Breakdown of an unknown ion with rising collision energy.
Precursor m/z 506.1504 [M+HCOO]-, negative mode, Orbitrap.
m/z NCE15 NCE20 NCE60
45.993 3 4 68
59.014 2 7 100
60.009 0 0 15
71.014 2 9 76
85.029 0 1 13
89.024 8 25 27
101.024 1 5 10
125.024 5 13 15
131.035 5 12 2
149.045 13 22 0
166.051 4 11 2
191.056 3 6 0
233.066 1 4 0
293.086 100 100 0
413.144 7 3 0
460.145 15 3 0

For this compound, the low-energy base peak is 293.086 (C11H17O9-) and the high-energy base peak is 59.014 (C2H3O2-).
Q: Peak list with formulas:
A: 460.145 C19H26NO12-, 293.086 C11H17O9-, 166.051 C8H8NO3-, 149.045 C5H9O5-, 131.035 C5H7O4-, 125.024 C6H5O3-, 101.024 C4H5O3-, 89.024 C3H5O3-
Q: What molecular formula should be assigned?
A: C19H27NO12
Q: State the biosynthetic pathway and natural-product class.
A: Shikimates and Phenylpropanoids; Phenylethanoids (C6-C2)
Q: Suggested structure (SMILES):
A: O=[N+]([O-])CCc1ccc(OC2OC(COC3OCC(O)C(O)C3O)C(O)C(O)C2O)cc1
Q: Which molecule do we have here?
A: Thalictricoside
Q: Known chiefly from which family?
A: Alismataceae
